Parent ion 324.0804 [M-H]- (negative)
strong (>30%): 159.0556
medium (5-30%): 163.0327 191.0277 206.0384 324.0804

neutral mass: 325.0885
candidate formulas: C17H15N3O2S (-2.5 ppm), C11H14F3N3O5 (-2.7 ppm), C17H12FN3O3 (+4.3 ppm); 37 CHNOPSFCl formulas within 5 ppm
formula: C17H15N3O2S
fragments: 206.0384 C9H8N3OS-, 191.0277 C9H7N2OS-, 163.0327 C8H7N2S-
rdbe: 12
groups: amide; thioether; benzene ring
smiles: CSc1ccccc1-c1nnc(NC(=O)Cc2ccccc2)o1
instrument: Orbitrap ID-X
collision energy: NCE 30%
